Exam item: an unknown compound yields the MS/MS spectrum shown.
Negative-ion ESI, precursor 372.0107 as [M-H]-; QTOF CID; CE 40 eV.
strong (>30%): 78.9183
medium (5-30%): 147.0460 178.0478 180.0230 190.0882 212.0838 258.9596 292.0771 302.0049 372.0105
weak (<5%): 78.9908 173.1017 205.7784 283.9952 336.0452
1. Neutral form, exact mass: 373.0161
2. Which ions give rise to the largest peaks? 302.0049 C11H13BrNO4-; 283.9952 C11H11BrNO3-; 190.0882 C11H12NO2-; 147.0460 C9H7O2-; 78.9183 Br-
3. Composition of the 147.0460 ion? C9H7O2-
4. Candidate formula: C14H16BrNO6
5. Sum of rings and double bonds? 7
6. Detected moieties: carboxylic acid; amide; methoxy; benzene ring; morpholine; aryl bromide
7. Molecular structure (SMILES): COc1cc(C(=O)N2CCOC(C(=O)O)C2)cc(OC)c1Br
